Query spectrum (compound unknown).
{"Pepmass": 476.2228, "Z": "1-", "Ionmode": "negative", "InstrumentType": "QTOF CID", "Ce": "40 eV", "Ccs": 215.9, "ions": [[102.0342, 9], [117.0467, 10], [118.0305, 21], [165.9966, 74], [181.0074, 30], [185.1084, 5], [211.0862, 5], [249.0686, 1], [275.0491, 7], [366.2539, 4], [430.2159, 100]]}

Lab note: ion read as [M+HCOO]-, so M = 476.2228 - 44.9982 = 431.2246 Da.
formula_candidates=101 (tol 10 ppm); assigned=C23H33N3O3S; error=+0.8 ppm; rdbe=9
The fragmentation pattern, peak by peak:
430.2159 C23H32N3O3S-, loss of formic acid from the adduct (CH2O2)
275.0491 C13H11N2O3S-, loss of C11H23NO2
181.0074 C7H5N2O2S-, loss of C17H29NO3
165.9966 C7H4NO2S-, loss of C17H30N2O3
102.0342 C7H4N-, loss of C17H30N2O5S
Answer: C23H33N3O3S, CC1(C)CC(NC(=O)C2CCN(S(=O)(=O)c3ccc(C#N)cc3)CC2)CC(C)(C)C1
